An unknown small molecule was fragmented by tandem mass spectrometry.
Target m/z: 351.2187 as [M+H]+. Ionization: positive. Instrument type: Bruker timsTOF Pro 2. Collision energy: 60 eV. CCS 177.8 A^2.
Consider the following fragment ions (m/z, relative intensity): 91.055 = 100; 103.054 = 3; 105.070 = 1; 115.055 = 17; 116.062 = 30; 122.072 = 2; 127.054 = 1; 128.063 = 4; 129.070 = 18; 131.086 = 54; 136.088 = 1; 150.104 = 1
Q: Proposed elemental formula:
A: C21H26N4O
Q: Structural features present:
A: amide; aniline nitrogen; benzene ring
Q: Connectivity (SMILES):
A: Cc1ccc(N2CCCN(C(=O)C3(c4ccccc4C)CC3)CC2)nn1
